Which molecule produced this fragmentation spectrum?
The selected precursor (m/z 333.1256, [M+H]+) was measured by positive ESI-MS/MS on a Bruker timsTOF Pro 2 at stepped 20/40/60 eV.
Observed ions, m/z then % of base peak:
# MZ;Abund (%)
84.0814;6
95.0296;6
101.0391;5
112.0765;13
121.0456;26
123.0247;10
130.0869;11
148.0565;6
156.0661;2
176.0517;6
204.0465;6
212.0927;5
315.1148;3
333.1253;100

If [M+H]+ is correct, the neutral compound is 333.1256 - 1.0073 = 332.1183 Da.
Candidates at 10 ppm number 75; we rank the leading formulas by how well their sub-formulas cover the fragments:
C10H17FN8O2S +1.2 ppm, 100%
C17H17FN2O4 +3.3 ppm, 100%
C14H18F2N2O5 -0.2 ppm, 89%
C15H19F3N2OS +3.9 ppm, 84%
C15H14F2N6O -4.2 ppm, 79%
Rather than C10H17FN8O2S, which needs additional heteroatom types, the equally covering C17H17FN2O4 is selected (+3.3 ppm, RDBE 10).
Fragments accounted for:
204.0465 C11H7FNO2+, loss of C6H11NO2
176.0517 C10H7FNO+, loss of C7H11NO3
148.0565 C9H7FN+, loss of C8H11NO4
130.0869 C6H12NO2+, loss of C11H6FNO2
112.0765 C6H10NO+, loss of C11H8FNO3
95.0296 C6H4F+, loss of C11H14N2O4
84.0814 C5H10N+, loss of C12H8FNO4; tetrahydropyridinium (piperidine type)
Possible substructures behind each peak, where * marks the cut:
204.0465 *C(=O)Cc1coc(-c2ccc(F)cc2)n1
176.0517 *Cc1coc(-c2ccc(F)cc2)n1
130.0869 *N1CCC(C(=O)O)CC1
95.0296 *c1ccc(F)cc1
On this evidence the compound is 1-{2-[2-(4-fluorophenyl)-1,3-oxazol-4-yl]acetyl}piperidine-4-carboxylic acid (C17H17FN2O4), SMILES O=C(O)C1CCN(C(=O)Cc2coc(-c3ccc(F)cc3)n2)CC1.
